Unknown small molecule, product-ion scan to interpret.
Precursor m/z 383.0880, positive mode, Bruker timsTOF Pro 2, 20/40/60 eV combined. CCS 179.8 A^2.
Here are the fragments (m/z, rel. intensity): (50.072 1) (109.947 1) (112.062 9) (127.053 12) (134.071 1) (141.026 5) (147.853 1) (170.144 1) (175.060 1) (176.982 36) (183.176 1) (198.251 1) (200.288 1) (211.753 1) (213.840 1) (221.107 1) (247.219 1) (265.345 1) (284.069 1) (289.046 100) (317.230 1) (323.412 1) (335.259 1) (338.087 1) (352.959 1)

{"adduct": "[M+H]+", "formula": "C17H16F2N2O4S", "smiles": "O=C(Oc1ccccc1)N1CCN(S(=O)(=O)c2c(F)cccc2F)CC1"}
